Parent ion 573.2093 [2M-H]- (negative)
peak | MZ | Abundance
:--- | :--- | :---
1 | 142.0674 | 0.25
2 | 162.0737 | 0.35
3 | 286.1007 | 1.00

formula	C12H15F2N3O3
fragments	286.1007 C12H14F2N3O3-; 162.0737 C7H10F2NO-; 142.0674 C7H9FNO-
smiles	O=C(O)Cn1ccc(NC(=O)C2CCC(F)(F)CC2)n1
instrument	Bruker timsTOF Pro 2
collision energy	stepped 20/40/60 eV
ccs	230.9
